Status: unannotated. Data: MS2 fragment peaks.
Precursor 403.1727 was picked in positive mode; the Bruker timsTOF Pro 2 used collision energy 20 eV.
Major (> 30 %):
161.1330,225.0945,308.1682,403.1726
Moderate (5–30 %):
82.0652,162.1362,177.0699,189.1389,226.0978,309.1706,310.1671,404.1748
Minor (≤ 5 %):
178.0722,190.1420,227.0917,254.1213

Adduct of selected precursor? [M+H]+. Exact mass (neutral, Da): 402.1647. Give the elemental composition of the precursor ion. C18H31N2O4S2+. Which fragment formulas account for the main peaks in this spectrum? 308.1682 C17H26NO2S+, 225.0945 C12H17O2S+, 161.1330 C12H17+. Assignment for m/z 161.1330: C12H17+. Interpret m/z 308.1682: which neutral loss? CH5NO2S. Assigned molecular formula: C18H30N2O4S2. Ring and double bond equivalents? 5. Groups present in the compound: sulfonamide, benzene ring, piperidine. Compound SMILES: Cc1cc(C(C)(C)C)cc(C)c1S(=O)(=O)N1CCC(NS(C)(=O)=O)CC1. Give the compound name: N-[1-(4-tert-butyl-2,6-dimethylbenzenesulfonyl)piperidin-4-yl]methanesulfonamide.
